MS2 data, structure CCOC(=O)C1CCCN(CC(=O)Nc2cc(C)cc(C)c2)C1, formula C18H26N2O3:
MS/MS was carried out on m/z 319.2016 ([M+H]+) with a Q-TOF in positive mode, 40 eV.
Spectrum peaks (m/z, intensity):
[96.082] 2 = C6H10N+, [99.045] 23 = C5H7O2+, [124.077] 8 = C7H10NO+, [127.076] 12 = C7H11O2+, [142.087] 52 = C7H12NO2+, [170.118] 100 = C9H16NO2+
